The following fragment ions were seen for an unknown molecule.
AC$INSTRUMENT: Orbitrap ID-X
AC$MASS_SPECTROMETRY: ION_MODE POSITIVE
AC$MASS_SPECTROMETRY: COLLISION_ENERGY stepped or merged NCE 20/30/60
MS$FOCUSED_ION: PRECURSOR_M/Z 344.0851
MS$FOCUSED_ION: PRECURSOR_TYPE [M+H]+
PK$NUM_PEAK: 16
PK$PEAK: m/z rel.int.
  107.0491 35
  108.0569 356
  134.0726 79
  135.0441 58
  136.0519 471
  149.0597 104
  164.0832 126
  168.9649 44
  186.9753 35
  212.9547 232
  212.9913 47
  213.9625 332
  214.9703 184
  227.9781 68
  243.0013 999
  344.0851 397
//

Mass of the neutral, [M+H]+ basis: 344.0851 - 1.0073 = 343.0778 Da
Allowing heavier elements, C15H22BrNO3 fits at -1.4 ppm (RDBE 5).
Product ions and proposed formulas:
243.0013 C10H12BrO2+, loss of C5H11NO
214.9703 C8H8BrO2+, loss of C7H15NO
213.9625 C8H7BrO2+, loss of C7H16NO
212.9547 C8H6BrO2+, loss of C7H17NO
164.0832 C10H12O2+, loss of C5H11BrNO
Substructures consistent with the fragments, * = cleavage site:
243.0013 *Cc1cc(Br)cc(OC)c1OCC
164.0832 *Cc1cc(*)cc(OC)c1OCC
Identified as N-(5-bromo-2-ethoxy-3-methoxybenzyl)-N-(tetrahydro-2-furanylmethyl)amine (C15H22BrNO3); SMILES: CCOc1c(CNCC2CCCO2)cc(Br)cc1OC
